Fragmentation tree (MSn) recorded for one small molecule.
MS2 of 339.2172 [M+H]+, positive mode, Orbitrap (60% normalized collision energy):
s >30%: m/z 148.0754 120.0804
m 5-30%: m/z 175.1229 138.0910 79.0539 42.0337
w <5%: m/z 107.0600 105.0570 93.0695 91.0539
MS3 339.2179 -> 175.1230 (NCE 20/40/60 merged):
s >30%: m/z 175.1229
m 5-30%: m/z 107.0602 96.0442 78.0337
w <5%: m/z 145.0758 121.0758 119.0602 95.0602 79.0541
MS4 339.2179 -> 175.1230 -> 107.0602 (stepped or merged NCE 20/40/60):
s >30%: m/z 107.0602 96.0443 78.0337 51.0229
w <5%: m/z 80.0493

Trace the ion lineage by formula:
C20H27N4O+ -(C9H12N2O)-> C11H15N2+ -(C5H8)-> C6H7N2+
Q: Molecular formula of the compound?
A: C20H26N4O
Q: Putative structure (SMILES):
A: CN(C)c1cccc(C(=O)NCC2CCN(c3ccccn3)CC2)c1
